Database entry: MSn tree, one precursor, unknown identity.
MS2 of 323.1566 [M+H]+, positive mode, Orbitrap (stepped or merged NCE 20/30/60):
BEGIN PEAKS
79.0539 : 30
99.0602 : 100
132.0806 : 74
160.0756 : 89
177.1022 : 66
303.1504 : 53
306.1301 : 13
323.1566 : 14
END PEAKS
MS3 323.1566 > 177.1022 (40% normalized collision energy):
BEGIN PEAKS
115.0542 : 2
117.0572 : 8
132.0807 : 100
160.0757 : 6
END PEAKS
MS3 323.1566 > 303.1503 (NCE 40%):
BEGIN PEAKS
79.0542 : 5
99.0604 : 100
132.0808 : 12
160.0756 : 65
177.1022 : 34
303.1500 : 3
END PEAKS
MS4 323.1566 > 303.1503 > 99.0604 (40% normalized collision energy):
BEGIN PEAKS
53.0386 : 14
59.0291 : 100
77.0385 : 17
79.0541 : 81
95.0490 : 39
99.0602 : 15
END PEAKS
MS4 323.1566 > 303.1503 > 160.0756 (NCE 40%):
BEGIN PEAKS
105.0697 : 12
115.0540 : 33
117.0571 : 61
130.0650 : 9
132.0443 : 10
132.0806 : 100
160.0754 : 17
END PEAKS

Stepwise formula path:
C17H21F2N2O2+ -(C7H8F2O)-> C10H13N2O+
C17H21F2N2O2+ -(FH)-> C17H20FN2O2+ -(C11H12N2O2)-> C6H8F+
C17H21F2N2O2+ -(FH)-> C17H20FN2O2+ -(C7H10FNO)-> C10H10NO+
Formula	C17H20F2N2O2
Smiles	NC(=O)C1Cc2ccccc2N(C(=O)C2CCCC(F)(F)C2)C1
